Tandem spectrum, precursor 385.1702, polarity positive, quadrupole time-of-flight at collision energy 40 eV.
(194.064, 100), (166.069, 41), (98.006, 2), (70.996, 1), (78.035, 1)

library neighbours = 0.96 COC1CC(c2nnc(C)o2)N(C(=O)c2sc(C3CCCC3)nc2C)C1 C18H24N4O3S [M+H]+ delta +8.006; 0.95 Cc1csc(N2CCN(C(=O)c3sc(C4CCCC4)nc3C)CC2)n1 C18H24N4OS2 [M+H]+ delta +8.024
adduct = [M+H]+
formula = C20H24N4O2S
smiles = C(=O)(c1sc(C2CCCC2)nc1C)N1CCN(C(=O)c2ccccn2)CC1
